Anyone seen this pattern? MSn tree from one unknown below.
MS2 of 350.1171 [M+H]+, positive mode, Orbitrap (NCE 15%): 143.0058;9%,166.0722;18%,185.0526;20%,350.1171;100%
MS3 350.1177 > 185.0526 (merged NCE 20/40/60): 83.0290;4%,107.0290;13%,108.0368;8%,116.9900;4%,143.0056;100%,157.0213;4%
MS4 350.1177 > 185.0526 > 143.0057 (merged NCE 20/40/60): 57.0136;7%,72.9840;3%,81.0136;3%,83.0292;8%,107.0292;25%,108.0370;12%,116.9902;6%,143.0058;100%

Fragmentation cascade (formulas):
C16H18ClFN5O+ -(C6H7N5O)-> C10H11ClF+ -(C3H6)-> C7H5ClF+
Formula	C16H17ClFN5O
Smiles	CC(C)C(Nc1nc2c(cnn2C)c(=O)[nH]1)c1ccc(Cl)cc1F
